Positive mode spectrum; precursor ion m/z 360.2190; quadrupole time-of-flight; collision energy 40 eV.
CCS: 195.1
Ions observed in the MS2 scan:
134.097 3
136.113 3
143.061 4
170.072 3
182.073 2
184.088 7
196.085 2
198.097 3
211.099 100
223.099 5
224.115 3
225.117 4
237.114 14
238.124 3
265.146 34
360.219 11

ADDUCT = [M+H]+
FORMULA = C22H25N5
SMILES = Cc1cc2nc(N3CCC(n4c(C)ccc4C)CC3)c3ccccc3n2n1
